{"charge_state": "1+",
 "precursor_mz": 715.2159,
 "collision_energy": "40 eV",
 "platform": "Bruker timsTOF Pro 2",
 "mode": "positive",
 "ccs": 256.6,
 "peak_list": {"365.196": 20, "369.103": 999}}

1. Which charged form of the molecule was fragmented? [2M+Na]+
2. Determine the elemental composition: C18H16F2N2O3
